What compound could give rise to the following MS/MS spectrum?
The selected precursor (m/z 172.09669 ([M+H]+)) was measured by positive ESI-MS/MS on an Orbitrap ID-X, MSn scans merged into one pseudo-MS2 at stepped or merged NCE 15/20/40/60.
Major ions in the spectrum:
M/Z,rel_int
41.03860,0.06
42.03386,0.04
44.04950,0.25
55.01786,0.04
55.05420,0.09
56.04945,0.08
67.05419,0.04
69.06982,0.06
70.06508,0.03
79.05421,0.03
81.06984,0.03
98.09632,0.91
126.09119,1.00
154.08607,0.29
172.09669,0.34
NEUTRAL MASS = 171.0895
PRECURSOR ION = C8H14NO3+
FRAGMENTS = 154.08607 C8H12NO2+, 126.09119 C7H12NO+, 98.09632 C6H12N+
NEUTRAL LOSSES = H2O (water) to 154.08607, CH2O2 (formic acid (or H2O + CO)) to 126.09119
FORMULA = C8H13NO3
RDBE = 3
GROUPS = carboxylic acid, lactam
SMILES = O=C(O)CN1CCCCCC1=O
